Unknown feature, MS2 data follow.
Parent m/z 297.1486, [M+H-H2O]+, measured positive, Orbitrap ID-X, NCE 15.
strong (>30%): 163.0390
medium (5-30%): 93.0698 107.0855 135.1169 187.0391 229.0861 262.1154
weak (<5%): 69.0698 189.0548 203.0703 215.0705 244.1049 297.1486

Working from [M+H-H2O]+: M = 297.1486 + 17.0033 = 314.1519 Da.
18 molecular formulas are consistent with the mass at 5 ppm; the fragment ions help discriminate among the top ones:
C19H22O4 +0.3 ppm, 92%
C17H24F2OS +0.9 ppm, 92%
C14H25F3O2S -2.7 ppm, 82%
Parsimony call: C19H22O4 (+0.3 ppm, RDBE 9) beats C17H24F2OS, which covers the fragments equally but needs more heteroatom kinds.
Breaking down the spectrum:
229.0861 C14H13O3+, loss of isoprene (C5H8)
163.0390 C9H7O3+, loss of C10H14
135.1169 C10H15+, loss of C9H6O3
107.0855 C8H11+, loss of C11H10O3
93.0698 C7H9+, loss of C12H12O3
Result: Anisocoumarin h | C19H22O4 | C(O)(C=C(C)C)CC(C)=CCOc1ccc2ccc(=O)oc2c1
The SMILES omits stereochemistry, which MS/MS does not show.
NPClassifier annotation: Shikimates and Phenylpropanoids > Coumarins > Simple coumarins
Organism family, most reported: Rutaceae
